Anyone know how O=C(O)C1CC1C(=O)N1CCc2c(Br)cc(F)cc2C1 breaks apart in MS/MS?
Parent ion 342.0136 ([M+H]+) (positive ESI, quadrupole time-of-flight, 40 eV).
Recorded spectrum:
95.013, 4; 112.040, 3;
124.040, 5; 133.045, 8;
134.053, 100; 148.055, 4;
149.064, 5; 177.058, 26;
199.080, 2; 200.086, 5;
212.971, 14; 227.982, 13;
245.085, 20; 255.976, 4;
268.014, 5; 296.007, 4
CCS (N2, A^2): 170.5
